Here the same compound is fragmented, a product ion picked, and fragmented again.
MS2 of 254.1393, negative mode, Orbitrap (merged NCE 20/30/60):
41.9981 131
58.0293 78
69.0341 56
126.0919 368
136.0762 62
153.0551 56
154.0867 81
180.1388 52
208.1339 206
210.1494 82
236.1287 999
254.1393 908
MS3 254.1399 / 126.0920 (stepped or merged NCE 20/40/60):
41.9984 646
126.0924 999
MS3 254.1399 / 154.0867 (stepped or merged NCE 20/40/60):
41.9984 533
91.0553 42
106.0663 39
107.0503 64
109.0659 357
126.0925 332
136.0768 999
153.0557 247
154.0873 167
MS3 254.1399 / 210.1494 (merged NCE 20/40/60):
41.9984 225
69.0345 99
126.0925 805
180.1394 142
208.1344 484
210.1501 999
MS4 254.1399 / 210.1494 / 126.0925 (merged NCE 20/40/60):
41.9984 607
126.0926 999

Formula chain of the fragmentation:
C13H20NO4-, minus C6H8O3 gives C7H12NO-
C13H20NO4-, minus C5H8O2 gives C8H12NO2-
C13H20NO4-, minus CO2 gives C12H20NO2-, minus C5H8O gives C7H12NO-
1. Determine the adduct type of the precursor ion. [M-H]-
2. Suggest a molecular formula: C13H21NO4
3. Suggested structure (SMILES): O=C(O)C1CCCC(C(=O)NCC2(CO)CC2)C1
4. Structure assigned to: 3-({[1-(hydroxymethyl)cyclopropyl]methyl}carbamoyl)cyclohexane-1-carboxylic acid
